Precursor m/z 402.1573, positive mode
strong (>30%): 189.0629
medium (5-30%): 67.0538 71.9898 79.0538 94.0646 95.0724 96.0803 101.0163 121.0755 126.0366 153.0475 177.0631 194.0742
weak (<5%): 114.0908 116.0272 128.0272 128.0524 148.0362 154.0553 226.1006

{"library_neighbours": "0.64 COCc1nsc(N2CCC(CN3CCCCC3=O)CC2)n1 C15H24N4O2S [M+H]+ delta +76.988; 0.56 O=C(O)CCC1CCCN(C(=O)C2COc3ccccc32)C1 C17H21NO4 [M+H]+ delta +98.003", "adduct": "[M+H]+", "formula": "C17H22F3N5OS", "smiles": "COCc1nsc(N2CCC(CN(C)c3cc(C(F)(F)F)ccn3)CC2)n1", "instrument": "Orbitrap ID-X", "collision_energy": "60% (normalized)"}
